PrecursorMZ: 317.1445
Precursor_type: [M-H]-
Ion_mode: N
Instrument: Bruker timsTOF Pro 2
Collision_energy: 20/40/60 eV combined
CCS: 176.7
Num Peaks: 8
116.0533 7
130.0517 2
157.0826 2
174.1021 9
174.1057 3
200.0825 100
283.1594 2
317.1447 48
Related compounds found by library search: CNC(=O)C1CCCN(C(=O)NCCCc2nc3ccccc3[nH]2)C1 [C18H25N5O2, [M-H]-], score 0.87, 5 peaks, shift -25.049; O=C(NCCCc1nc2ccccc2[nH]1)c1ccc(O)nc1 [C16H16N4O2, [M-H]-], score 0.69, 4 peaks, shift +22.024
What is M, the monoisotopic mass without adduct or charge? 318.1514
Formulas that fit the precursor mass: C8H24ClFN8S (+0.2 ppm), C16H22N4OS (+1.1 ppm), C21H19FN2 (-4.6 ppm), C10H25Cl2FN6 (+5.0 ppm), C12H22N4O6 (-6.8 ppm); 32 CHNOPSFCl formulas within 10 ppm
What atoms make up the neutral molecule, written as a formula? C16H22N4OS
Fragment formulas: 116.0533 C5H10NS-
Resolved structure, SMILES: CN(C(=O)NCCCc1nc2ccccc2[nH]1)C1CCSC1
Molecule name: 1-[3-(1H-1,3-benzodiazol-2-yl)propyl]-3-methyl-3-(thiolan-3-yl)urea
